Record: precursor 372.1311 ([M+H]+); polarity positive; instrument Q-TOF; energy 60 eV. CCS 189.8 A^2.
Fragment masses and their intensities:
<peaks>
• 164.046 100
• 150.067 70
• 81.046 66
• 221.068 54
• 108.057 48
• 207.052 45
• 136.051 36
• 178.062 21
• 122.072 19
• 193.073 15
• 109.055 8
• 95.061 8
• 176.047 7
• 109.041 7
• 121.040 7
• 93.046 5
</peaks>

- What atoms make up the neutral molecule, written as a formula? C17H17N5O5
- SMILES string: COc1ccccc1NC(=O)CCc1nc2c(=O)[nH]c(=O)n(C)c2nc1O
